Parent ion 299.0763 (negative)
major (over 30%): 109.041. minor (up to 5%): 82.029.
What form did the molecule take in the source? [M-H]-
Candidate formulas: C12H11F3N4O2 (+0.6 ppm), C7H12ClF3N8 (+3.4 ppm), C11H15F3O6 (+5.0 ppm), C11H16ClF3N2O2 (-5.5 ppm); 50 CHNOPSFCl formulas within 10 ppm
Formula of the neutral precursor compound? C12H11F3N4O2
Determine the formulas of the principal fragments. 109.041 C5H5N2O-
Give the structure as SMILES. O=C(Cc1ccn(CC(F)(F)F)n1)Nc1ncccc1O
Instrument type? Bruker timsTOF Pro 2
Which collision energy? 60 eV
Collision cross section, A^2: 166.5
